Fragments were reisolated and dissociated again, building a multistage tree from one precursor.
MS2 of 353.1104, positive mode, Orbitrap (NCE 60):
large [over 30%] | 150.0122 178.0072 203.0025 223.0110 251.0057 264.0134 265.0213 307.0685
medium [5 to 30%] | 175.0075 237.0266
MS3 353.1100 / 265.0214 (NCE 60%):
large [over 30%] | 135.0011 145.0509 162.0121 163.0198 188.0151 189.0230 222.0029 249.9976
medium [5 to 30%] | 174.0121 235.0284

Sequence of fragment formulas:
C15H21N4O2S2+, minus C5H12O gives C10H9N4OS2+
- Precursor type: [M+H]+
- Molecular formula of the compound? C15H20N4O2S2
- Identify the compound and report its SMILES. CCCCN1CNc2c(C(=O)OCC)sc3nc(SC)nc1c23
